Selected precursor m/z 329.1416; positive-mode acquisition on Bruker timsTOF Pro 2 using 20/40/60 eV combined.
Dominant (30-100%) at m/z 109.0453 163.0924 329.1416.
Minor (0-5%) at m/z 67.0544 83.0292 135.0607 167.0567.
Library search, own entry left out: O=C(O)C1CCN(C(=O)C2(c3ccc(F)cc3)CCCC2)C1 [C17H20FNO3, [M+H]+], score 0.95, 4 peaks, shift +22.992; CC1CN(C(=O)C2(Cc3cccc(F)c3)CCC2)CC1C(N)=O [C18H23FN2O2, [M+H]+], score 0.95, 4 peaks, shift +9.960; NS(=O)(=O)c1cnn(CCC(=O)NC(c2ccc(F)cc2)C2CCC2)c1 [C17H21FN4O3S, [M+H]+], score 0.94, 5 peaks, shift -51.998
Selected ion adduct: [M+H]+
Possible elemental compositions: C10H17FN10S (+0.3 ppm), C17H17FN4O2 (+2.3 ppm), C15H22FN2O3P (-2.7 ppm), C12H23F2N2O4P (-6.2 ppm), C12H24O10 (-8.0 ppm); 52 CHNOPSFCl formulas within 10 ppm
Which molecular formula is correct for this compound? C17H17FN4O2
Major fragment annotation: 163.0924 C11H12F+, 109.0453 C7H6F+
Which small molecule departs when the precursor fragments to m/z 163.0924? C6H6N4O2
Please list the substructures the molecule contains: benzene ring; aryl fluoride
Predicted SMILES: Cc1nc(Cc2noc(C3(c4ccc(F)cc4)CCCC3)n2)no1
Name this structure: 5-[1-(4-fluorophenyl)cyclopentyl]-3-[(5-methyl-1,2,4-oxadiazol-3-yl)methyl]-1,2,4-oxadiazole
